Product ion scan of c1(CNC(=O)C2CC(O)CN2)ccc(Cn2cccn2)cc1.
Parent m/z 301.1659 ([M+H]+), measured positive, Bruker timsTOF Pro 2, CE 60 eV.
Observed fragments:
68.0499 = 710 <C4H6N+>; 77.0388 = 157 <C6H5+>; 79.0288 = 41 <C4H3N2+>; 86.0603 = 999 <C4H8NO+>; 91.0547 = 336 <C7H7+>
93.0706 = 296 <C7H9+>; 103.0544 = 58 <C8H7+>; 115.0547 = 33; 117.0703 = 30; 118.0659 = 66 <C8H8N+>
119.0727 = 46 <C8H9N+>; 120.0812 = 244 <C8H10N+>; 130.0663 = 25 <C9H8N+>; 143.0732 = 89 <C10H9N+>; 144.0798 = 48 <C10H10N+>
155.0611 = 20 <C10H7N2+>; 171.0922 = 45 <C11H11N2+>
Collision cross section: 166.3
